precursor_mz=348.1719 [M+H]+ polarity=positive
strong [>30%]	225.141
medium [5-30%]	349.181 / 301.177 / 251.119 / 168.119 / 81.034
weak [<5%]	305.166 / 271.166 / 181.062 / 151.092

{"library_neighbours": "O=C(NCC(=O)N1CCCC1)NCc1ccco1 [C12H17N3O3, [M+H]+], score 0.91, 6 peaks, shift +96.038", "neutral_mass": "347.1645", "formula": "C18H22FN3O3", "smiles": "CC(C)(CNC(=O)CNC(=O)NCc1ccco1)c1ccccc1F", "instrument": "Bruker timsTOF Pro 2", "collision_energy": "20 eV", "ccs": "184.2"}
